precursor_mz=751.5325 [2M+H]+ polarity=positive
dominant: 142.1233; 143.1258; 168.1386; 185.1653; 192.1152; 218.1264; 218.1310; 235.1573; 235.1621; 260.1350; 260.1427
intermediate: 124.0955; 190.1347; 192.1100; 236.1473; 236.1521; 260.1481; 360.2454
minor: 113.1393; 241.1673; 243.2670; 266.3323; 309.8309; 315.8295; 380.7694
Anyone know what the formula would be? C20H33N5O2. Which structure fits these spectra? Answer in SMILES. c1(C2NC(=O)CCC2NC(C)CC(=O)N2CCCCCC2)cnn(CC)c1. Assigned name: (5R,6S)-5-{[4-(azepan-1-yl)-4-oxobutan-2-yl]amino}-6-(1-ethyl-1H-pyrazol-4-yl)piperidin-2-one. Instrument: Bruker timsTOF Pro 2. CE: 60 eV. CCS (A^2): 278.9.
